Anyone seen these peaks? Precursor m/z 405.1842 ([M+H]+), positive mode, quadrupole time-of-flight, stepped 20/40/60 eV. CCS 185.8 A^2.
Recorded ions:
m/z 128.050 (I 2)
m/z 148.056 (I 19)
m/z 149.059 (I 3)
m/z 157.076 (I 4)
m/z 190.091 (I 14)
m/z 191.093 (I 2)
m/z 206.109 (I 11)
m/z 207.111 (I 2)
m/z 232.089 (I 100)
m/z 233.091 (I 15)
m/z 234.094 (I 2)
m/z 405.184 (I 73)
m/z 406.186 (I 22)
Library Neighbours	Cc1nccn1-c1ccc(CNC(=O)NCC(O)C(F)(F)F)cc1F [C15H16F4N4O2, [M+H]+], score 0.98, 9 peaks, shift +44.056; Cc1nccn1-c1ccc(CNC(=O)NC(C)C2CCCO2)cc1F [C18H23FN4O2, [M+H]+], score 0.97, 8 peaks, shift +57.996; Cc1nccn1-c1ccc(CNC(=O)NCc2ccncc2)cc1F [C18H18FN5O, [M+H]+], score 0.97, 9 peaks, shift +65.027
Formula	C22H21FN6O
Fragments	232.089 C12H11FN3O+, 206.109 C11H13FN3+, 190.091 C11H11FN2+, 157.076 C10H9N2+
Smiles	Cc1nccn1-c1ccc(CNC(=O)NCc2ccc(-c3ccn[nH]3)cc2)cc1F
